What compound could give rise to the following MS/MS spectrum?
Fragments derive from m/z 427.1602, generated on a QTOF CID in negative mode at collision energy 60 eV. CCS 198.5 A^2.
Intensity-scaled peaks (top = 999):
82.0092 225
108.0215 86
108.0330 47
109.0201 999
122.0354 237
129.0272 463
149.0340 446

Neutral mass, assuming [M+HCOO]-: 427.1602 - 44.9982 = 382.1620 Da.
Accurate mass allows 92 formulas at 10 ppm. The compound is C18H21F3N4O2 (+0.9 ppm, 9 rings plus double bonds).
Major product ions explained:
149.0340 C5H4F3N2-, loss of C14H18N2O4
129.0272 C5H3F2N2-, loss of C14H19FN2O4
122.0354 C5H4N3O-, loss of C14H18F3NO3
109.0201 C5H2FN2-, loss of C14H20F2N2O4
108.0330 C5H4N2O-, loss of C14H18F3N2O3
Record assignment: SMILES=O=C(NCC(c1ccccc1)N1CCOCC1)c1cnn(CC(F)(F)F)c1; formula=C18H21F3N4O2
